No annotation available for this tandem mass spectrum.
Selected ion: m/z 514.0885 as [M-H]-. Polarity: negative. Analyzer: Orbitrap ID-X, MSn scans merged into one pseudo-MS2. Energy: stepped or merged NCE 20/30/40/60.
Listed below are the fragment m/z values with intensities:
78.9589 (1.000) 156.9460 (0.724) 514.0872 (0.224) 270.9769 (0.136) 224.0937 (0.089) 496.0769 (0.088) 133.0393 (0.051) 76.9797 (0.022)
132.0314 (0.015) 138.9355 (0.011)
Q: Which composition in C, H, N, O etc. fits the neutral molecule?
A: C18H23N5O9P2
Q: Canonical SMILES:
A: O=P(O)(O)CP(=O)(O)OCC1OC(n2cnc3c(NCc4ccccc4)ncnc32)C(O)C1O
